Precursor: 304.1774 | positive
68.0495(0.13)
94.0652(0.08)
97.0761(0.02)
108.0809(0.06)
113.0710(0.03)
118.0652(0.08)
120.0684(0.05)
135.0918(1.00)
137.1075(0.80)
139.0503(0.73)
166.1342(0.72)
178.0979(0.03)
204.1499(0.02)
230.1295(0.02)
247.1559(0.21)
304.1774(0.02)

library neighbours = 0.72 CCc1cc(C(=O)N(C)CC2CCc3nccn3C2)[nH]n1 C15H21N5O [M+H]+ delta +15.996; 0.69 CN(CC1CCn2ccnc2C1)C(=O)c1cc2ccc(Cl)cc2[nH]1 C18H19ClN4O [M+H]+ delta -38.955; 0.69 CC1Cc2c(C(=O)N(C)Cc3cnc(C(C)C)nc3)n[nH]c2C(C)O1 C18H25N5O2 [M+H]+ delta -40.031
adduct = [M+H]+
formula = C15H21N5O2
rdbe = 8
smiles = Cc1nc(NC(=O)N(C)Cc2cnc(C(C)C)nc2)oc1C
instrument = Orbitrap ID-X
collision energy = NCE 30
